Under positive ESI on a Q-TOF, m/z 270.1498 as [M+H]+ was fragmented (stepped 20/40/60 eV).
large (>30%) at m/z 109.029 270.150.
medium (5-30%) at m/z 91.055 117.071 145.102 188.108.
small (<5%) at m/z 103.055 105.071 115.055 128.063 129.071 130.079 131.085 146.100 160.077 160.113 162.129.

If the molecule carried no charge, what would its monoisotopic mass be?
269.1416
Formula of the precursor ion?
C17H20NO2+
What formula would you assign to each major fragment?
188.108 C12H14NO+; 145.102 C11H13+; 117.071 C9H9+; 109.029 C6H5O2+; 91.055 C7H7+
Annotation, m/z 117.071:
C9H9+
Identify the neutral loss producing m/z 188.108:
C5H6O
Which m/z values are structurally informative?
91.055 = benzyl/tropylium
Identify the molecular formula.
C17H19NO2
Deduced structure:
Cc1occc1C(=O)N1CCC(c2ccccc2)CC1
